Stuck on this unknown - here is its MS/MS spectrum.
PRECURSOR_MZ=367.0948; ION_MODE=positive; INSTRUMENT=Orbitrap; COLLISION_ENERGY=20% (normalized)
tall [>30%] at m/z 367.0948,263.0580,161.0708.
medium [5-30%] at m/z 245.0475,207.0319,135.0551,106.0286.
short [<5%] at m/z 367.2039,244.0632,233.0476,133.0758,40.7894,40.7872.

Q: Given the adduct [M+H]+, what is the neutral mass? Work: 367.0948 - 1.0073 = 366.0875 Da.
Mass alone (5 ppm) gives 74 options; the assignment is C19H15ClN4O2, error -2.3 ppm, RDBE 14.
Sub-formulas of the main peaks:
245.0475 C13H10ClN2O+, loss of C6H6N2O
207.0319 C10H8ClN2O+, loss of C9H8N2O
161.0708 C9H9N2O+, loss of C10H7ClN2O
135.0551 C7H7N2O+, loss of C12H9ClN2O
133.0758 C8H9N2+, loss of C11H7ClN2O2
106.0286 C6H4NO+, loss of C13H12ClN3O
Portions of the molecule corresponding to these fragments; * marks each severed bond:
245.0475 *CC(C*)n1nc(-c2ccc(Cl)cc2)ccc1=O
207.0319 *n1nc(-c2ccc(Cl)cc2)ccc1=O
161.0708 *C1CN(C(=O)c2cccnc2)C1
106.0286 *C(=O)c1cccnc1
Taken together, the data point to O=C(c1cccnc1)N1CC(n2nc(-c3ccc(Cl)cc3)ccc2=O)C1 (C19H15ClN4O2).
